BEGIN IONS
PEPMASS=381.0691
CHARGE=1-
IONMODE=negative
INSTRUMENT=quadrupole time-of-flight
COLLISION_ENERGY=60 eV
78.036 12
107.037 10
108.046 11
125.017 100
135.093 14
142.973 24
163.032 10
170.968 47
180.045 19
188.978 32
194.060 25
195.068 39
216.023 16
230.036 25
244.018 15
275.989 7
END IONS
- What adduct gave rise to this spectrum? [M-H]-
- MolecularFormula: C17H19ClN2O4S
- Structure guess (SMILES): CCNC(=O)COc1cccc(NS(=O)(=O)c2ccc(Cl)cc2C)c1
